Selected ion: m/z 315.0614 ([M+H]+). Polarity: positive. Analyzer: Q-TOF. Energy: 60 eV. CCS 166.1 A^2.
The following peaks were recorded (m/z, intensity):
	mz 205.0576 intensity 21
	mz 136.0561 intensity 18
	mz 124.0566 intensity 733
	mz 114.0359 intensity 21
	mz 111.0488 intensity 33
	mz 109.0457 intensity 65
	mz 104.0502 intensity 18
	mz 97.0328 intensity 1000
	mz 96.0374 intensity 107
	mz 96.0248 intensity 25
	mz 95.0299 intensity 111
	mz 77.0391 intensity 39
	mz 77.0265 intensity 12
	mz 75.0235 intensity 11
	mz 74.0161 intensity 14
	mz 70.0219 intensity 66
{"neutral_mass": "314.0537", "precursor_ion": "C13H13F2N2O3S+", "fragments": "96.0374 C6H5F+, 77.0391 C6H5+", "diagnostic_ions": "77.0391 = phenyl", "formula": "C13H12F2N2O3S", "groups": "alcohol, aniline nitrogen, sulfonamide, benzene ring, pyridine, aryl fluoride", "smiles": "O=S(=O)(c1cncc(F)c1)N(CCO)c1cccc(F)c1"}
